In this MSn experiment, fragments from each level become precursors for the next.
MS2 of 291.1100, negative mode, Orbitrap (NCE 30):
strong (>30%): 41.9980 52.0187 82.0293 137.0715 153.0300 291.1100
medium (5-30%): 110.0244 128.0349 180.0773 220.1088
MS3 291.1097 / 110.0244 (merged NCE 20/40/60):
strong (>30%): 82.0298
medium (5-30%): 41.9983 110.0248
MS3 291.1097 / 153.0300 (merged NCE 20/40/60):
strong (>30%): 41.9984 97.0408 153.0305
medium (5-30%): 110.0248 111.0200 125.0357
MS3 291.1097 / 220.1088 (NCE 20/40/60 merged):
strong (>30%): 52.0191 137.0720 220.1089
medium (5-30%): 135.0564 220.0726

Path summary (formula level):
C13H15N4O4-, minus C8H11N3O2 gives C5H4NO2-
C13H15N4O4-, minus C7H10N2O gives C6H5N2O3-
C13H15N4O4-, minus C2HNO2 gives C11H14N3O2-
Q: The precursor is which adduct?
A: [M-H]-
Q: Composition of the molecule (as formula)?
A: C13H16N4O4
Q: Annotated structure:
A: CCCn1nc(C(=O)NC2CCC(=O)NC2=O)ccc1=O
